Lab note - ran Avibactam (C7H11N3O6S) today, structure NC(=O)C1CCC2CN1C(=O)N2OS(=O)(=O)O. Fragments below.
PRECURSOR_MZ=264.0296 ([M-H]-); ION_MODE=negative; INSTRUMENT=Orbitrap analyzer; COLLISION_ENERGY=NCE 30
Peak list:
- 30-100%: 79.9568 95.9517 96.9596 264.0285
